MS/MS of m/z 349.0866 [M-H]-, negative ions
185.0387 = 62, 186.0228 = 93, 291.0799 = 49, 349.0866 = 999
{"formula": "C16H18N2O5S", "groups": "ester, amide, methoxy, benzene ring, thiazole", "name": "ethyl (2-{[(4-methoxyphenoxy)acetyl]amino}-1,3-thiazol-4-yl)acetate", "smiles": "CCOC(=O)Cc1csc(NC(=O)COc2ccc(OC)cc2)n1", "instrument": "Orbitrap ID-X", "collision_energy": "NCE 20%"}
